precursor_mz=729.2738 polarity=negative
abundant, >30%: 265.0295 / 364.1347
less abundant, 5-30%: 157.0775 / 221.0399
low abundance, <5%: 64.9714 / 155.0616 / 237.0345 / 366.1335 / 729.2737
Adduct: [2M-H]-
Neutral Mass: 365.1409
Formula: C17H23N3O4S
Fragments: 157.0775 C10H9N2-
Smiles: CC1CCN(S(=O)(=O)NC(Cc2c[nH]c3ccccc23)C(=O)O)CC1
Name: (2R)-3-(1H-indol-3-yl)-2-{[(4-methylpiperidin-1-yl)sulfonyl]amino}propanoic acid
Instrument: Bruker timsTOF Pro 2
Collision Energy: 20/40/60 eV combined
Ccs: 250.5
